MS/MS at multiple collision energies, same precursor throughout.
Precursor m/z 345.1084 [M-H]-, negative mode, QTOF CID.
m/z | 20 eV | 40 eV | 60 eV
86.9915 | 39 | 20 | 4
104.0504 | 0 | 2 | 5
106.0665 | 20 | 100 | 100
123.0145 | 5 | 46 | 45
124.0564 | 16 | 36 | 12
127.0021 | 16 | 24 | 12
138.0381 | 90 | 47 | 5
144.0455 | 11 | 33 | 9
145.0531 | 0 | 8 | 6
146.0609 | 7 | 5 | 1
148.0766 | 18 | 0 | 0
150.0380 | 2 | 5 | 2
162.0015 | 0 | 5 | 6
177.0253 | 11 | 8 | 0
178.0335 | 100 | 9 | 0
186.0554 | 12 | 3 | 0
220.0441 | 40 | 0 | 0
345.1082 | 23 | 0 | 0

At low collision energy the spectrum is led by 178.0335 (C9H8NOS-); at high energy, 106.0665 (C7H8N-) takes over.
1. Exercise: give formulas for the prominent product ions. 220.0441 C11H10NO2S-; 178.0335 C9H8NOS-; 177.0253 C9H7NOS-; 148.0766 C9H10NO-; 144.0455 C9H6NO-; 138.0381 C7H8NS-; 124.0564 C7H7FN-; 106.0665 C7H8N-
2. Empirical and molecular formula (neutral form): C18H19FN2O2S
3. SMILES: Cc1ccc(NC(=O)CSCC(=O)N(C)c2ccccc2F)cc1
